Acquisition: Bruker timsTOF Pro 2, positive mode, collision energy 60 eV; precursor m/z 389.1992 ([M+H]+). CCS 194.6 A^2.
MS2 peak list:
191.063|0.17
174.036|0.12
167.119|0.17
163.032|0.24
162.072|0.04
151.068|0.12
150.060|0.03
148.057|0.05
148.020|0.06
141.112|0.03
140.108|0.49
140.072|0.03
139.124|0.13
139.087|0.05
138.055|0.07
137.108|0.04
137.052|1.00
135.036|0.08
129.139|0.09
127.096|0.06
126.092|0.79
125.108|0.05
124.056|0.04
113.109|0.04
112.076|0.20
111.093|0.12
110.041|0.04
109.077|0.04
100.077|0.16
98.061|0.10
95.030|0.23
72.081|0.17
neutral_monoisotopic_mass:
388.1911
Peak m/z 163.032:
C8H4FN2O+
Anyone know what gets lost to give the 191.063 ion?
C10H18N2O2
Deduce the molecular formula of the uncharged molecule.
C20H25FN4O3
double_bond_equivalents:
10
Best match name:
1-ethyl-4-{4-[3-(4-fluorophenyl)-1,2,4-oxadiazol-5-yl]butanoyl}-3,3-dimethylpiperazin-2-one
Give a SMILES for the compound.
CCN1CCN(C(=O)CCCc2nc(-c3ccc(F)cc3)no2)C(C)(C)C1=O
